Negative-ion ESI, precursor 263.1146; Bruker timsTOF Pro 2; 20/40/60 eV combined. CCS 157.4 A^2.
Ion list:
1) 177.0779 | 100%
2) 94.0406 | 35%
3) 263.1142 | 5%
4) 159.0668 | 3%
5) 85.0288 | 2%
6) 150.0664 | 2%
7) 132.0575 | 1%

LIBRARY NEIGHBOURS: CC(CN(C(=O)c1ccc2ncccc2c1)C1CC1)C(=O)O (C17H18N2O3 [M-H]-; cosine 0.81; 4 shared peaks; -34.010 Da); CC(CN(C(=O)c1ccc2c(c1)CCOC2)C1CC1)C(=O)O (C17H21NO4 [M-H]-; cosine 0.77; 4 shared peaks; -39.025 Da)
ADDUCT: [M-H]-
FORMULA: C12H16N4O3
PRECURSOR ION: C12H15N4O3-
FRAGMENTS: 177.0779 C8H9N4O-, 159.0668 C8H7N4-, 94.0406 C4H4N3-
GROUPS: carboxylic acid, amide
SMILES: c1(N)nccnc1C(=O)N(CC(C)C(=O)O)C1CC1
